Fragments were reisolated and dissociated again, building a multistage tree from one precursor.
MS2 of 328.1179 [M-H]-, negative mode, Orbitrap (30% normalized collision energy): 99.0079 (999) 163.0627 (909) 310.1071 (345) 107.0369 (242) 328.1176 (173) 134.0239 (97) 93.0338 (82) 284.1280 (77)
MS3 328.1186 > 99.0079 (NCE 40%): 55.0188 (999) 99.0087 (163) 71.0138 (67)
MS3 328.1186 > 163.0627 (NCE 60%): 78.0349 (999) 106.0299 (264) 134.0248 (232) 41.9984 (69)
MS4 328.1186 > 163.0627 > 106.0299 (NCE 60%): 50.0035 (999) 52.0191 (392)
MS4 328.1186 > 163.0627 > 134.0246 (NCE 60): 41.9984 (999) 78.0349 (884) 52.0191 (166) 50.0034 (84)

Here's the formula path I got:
C18H18NO5- -(C14H15NO2)-> C4H3O3-
C18H18NO5- -(C9H9O3)-> C9H9NO2- -(C3H5O)-> C6H4NO-
C18H18NO5- -(C9H9O3)-> C9H9NO2- -(C2H5)-> C7H4NO2-
FORMULA: C18H19NO5
SMILES: c1cc(NC(=O)CCC(=O)O)ccc1OCCOc1ccccc1
NAME: 4-oxo-4-[4-(2-phenoxyethoxy)anilino]butanoic acid
